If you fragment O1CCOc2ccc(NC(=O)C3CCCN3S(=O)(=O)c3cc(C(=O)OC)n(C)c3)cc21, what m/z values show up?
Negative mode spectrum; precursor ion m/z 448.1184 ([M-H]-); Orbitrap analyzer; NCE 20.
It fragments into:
s (30-100%): [202.018; 448.118]
m (5-30%): [150.056; 233.093; 297.055]
w (0-5%): [124.041; 416.094]
